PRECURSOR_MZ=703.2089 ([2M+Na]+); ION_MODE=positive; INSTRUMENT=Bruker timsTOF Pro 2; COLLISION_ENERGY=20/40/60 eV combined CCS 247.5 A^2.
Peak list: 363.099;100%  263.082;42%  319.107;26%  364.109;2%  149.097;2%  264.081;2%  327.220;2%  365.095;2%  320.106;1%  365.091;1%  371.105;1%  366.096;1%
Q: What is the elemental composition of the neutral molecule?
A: C15H20N2O5S
Q: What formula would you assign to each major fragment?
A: 263.082 C11H16N2NaO2S+
Q: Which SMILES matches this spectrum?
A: CC(C(=O)O)C(=O)N1CCCN(S(=O)(=O)c2ccccc2)CC1
